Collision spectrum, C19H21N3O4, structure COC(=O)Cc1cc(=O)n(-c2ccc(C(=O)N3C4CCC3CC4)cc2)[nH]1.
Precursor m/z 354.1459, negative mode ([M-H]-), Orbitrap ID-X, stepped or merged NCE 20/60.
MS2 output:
dominant	354.1459 [C19H20N3O4-]
intermediate	79.0059 [C4HNO-] 294.1245 [C17H16N3O2-] 295.1323 322.1194 [C18H16N3O3-]
minor	97.0165 215.1185 230.0692 [C12H10N2O3-] 327.1222 [C17H17N3O4-]
